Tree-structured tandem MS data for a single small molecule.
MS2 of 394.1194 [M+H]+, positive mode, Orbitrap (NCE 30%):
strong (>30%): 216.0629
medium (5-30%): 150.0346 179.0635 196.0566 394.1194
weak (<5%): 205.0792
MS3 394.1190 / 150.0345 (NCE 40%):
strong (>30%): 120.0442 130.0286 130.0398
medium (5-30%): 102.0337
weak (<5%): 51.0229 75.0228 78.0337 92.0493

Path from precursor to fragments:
C19H19F3N3OS+, minus C11H14F2N2S gives C8H5FNO+
{"formula": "C19H18F3N3OS", "smiles": "Cc1nn(CCNC(=O)c2ccccc2C(F)(F)F)c(C)c1-c1cccs1"}
